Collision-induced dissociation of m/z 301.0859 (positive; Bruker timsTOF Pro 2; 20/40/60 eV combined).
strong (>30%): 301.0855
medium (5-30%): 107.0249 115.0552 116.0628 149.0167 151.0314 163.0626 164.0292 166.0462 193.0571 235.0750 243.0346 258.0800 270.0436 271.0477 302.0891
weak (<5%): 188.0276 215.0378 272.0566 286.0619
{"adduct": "[M+H]+", "neutral_mass": "300.0778", "precursor_ion": "C15H14ClN4O+", "fragments": "270.0436 C14H9ClN3O+, 149.0167 C9H6Cl+, 115.0552 C9H7+", "formula": "C15H13ClN4O", "rdbe": "11", "groups": "aniline nitrogen; benzene ring; pyrimidine; aryl chloride", "smiles": "Cc1noc2ncnc(N3CCc4cc(Cl)ccc4C3)c12"}
